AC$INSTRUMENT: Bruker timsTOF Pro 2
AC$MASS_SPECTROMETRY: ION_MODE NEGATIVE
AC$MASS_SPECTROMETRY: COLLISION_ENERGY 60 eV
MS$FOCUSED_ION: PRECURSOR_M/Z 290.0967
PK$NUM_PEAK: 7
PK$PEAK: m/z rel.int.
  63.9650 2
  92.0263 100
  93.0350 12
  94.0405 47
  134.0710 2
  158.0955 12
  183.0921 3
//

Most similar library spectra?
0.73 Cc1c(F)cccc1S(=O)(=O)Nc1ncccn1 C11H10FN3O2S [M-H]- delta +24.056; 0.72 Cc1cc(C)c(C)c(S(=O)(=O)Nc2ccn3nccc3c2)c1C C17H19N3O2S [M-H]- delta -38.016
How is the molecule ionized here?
[M-H]-
Formula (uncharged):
C14H17N3O2S
Key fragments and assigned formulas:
94.0405 C4H4N3-; 92.0263 C4H2N3-
Which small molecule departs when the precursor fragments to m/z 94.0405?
C10H12O2S
Structural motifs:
sulfonamide, benzene ring
SMILES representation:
Cc1cc(C)c(C)c(S(=O)(=O)Nc2cnccn2)c1C
Assigned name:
2,3,5,6-tetramethyl-N-(pyrazin-2-yl)benzene-1-sulfonamide
